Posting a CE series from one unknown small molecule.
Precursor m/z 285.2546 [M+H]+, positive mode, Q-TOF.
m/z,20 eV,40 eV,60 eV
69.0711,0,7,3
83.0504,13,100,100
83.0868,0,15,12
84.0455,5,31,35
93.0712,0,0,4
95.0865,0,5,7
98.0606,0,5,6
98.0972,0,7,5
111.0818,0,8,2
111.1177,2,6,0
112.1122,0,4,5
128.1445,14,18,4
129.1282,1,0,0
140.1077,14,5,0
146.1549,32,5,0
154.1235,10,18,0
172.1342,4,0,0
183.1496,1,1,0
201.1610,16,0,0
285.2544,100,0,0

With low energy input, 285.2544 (C16H33N2O2+) is the prominent product ion; with high energy input, 83.0504 (C5H7O+) is.
{"formula": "C16H32N2O2", "smiles": "CC(C)CC(CCO)CNC(=O)N1CC(C)(C)C1(C)C", "name": "N-[4-hydroxy-2-(2-methylpropyl)butyl]-2,2,3,3-tetramethylazetidine-1-carboxamide"}
